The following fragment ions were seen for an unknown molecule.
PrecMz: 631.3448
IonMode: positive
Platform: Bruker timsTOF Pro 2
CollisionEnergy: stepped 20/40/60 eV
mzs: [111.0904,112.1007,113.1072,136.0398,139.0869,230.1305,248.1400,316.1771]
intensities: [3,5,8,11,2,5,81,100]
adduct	[2M+H]+
formula	C16H21N5O2
smiles	CCN1CCN(C(=O)c2ccc(C)[nH]c2=O)CC1c1ncc[nH]1
